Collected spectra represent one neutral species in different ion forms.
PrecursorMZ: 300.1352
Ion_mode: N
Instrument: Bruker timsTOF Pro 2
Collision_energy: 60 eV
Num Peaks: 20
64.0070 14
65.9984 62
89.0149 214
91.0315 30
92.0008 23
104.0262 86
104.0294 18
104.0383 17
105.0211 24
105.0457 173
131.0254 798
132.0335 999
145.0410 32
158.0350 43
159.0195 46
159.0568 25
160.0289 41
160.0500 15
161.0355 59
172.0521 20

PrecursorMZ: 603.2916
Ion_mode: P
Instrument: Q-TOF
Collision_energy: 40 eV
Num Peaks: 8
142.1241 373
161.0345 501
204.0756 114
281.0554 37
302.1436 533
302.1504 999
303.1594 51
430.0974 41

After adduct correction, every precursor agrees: 301.1425 from 300.1352 as [M-H]-; 301.1422 from 603.2916 as [2M+H]+.
{"formula": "C16H19N3O3", "fragments": "from the [M-H]- precursor, 132.0335 C7H4N2O-, 131.0254 C7H3N2O-, 105.0457 C6H5N2-, 104.0262 C5H2N3-, 65.9984 C3NO-", "smiles": "O=C(c1cc(-c2ccoc2)n[nH]1)N1CCOCC1C1CCC1"}
